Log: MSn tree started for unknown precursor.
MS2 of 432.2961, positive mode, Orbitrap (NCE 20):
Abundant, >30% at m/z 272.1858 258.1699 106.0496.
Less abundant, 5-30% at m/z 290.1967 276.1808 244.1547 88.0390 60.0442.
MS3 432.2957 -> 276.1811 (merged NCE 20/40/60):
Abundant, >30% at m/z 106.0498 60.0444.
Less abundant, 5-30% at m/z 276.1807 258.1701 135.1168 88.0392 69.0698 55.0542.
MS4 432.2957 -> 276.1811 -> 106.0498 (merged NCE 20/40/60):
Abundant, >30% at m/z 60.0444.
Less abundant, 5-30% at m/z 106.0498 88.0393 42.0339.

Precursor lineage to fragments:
C22H42NO7+ -(C9H16O2)-> C13H26NO5+ -(C10H18O2)-> C3H8NO3+
- What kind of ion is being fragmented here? [M+H]+
- Formula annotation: C22H41NO7
- Name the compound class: Organic acids and derivatives > Carboxylic acids and derivatives > Amino acids, peptides, and analogues
- Can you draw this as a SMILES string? O(C(=O)CC(O)CCC(C)CC)C(CCCCC(C)C)CC(=O)NC(CO)C(=O)O
